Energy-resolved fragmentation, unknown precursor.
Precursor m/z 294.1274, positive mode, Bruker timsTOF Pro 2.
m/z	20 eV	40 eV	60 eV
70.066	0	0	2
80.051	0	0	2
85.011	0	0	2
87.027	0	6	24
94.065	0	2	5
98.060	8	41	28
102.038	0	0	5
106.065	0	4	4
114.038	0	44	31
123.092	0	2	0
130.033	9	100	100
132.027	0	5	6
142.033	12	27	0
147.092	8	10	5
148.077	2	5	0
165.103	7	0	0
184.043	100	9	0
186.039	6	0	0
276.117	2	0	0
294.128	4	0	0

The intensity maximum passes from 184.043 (C8H10NO2S+) at low energy to 130.033 (C5H8NOS+) at high energy.
1. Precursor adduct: [M+H]+
2. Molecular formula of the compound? C14H19N3O2S
3. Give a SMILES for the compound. Cc1sc(=O)n(CCC(=O)NCCn2cccc2)c1C
